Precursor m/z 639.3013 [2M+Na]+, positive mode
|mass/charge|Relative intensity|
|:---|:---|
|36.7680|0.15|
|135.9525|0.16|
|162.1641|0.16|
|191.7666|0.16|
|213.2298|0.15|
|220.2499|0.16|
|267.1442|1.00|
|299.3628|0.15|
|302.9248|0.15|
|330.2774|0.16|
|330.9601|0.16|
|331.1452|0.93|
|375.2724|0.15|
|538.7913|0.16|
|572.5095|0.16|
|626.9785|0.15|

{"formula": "C16H24N2O2S", "instrument": "Bruker timsTOF Pro 2", "collision_energy": "40 eV", "ccs": "244.0"}
